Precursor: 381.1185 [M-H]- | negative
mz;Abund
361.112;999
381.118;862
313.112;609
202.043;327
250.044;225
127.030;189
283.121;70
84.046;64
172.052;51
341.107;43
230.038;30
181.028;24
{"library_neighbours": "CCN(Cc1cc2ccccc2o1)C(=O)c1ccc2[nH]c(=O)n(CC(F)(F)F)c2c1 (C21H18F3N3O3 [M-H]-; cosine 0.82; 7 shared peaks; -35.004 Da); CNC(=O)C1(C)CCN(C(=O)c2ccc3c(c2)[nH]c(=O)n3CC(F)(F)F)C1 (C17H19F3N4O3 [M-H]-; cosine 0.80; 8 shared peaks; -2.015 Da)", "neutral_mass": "382.1253", "candidate_formulas": "C17H17F3N4O3 (+1.3 ppm), C16H22ClF3N2O3 (-3.5 ppm), C19H18N4O5 (-5.1 ppm); 135 CHNOPSFCl formulas within 10 ppm", "formula": "C17H17F3N4O3", "neutral_losses": "FH (hydrogen fluoride) to 361.112", "smiles": "O=C(c1ccc2[nH]c(=O)n(CC(F)(F)F)c2c1)N1CC(N2CCCC2=O)C1", "instrument": "Bruker timsTOF Pro 2", "collision_energy": "stepped 20/40/60 eV", "ccs": "190.9"}
